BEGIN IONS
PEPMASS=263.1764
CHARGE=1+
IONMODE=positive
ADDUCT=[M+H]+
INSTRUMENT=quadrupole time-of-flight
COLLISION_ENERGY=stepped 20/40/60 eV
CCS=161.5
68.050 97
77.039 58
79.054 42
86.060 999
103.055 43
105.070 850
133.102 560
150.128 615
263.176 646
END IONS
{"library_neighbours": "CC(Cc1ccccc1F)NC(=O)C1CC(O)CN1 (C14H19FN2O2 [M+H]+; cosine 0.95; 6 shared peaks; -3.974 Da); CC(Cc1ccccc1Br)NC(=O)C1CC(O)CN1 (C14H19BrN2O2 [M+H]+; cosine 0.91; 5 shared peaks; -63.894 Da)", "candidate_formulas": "C12H23FN2O3 (-0.6 ppm), C8H22N8S (+1.2 ppm), C15H22N2O2 (+3.8 ppm), C10H23ClN6 (+7.1 ppm), C8H19FN8O (+9.7 ppm); 8 CHNOPSFCl formulas within 10 ppm", "formula": "C15H22N2O2", "fragments": "150.128 C10H16N+, 105.070 C8H9+, 86.060 C4H8NO+", "diagnostic_ions": "77.039 = phenyl", "groups": "amide; alcohol; secondary amine; benzene ring; pyrrolidine", "smiles": "Cc1ccccc1CC(C)NC(=O)C1CC(O)CN1"}
